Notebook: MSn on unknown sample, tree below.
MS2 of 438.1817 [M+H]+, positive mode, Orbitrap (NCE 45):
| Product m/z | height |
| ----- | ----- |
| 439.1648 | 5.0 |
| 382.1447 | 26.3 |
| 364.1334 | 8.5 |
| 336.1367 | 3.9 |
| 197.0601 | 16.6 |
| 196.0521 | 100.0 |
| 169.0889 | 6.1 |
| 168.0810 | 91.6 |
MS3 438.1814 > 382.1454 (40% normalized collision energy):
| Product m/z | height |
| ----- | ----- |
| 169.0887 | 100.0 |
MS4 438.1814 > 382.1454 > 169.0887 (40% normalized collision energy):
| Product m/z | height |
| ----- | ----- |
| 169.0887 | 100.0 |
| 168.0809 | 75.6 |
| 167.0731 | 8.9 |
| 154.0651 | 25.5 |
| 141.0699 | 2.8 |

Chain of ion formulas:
C27H24N3O3+ -(C2H4N2)-> C25H20NO3+ -(C13H9O3)-> C12H11N+
Q: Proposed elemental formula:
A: C27H23N3O3
Q: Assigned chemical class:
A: Benzenoids > Benzene and substituted derivatives > Biphenyls and derivatives
Q: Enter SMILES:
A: CN(Cc1cccc(-c2ccncc2)c1)C(=O)Oc1ccc(-c2ccc(C(N)=O)cc2)cc1
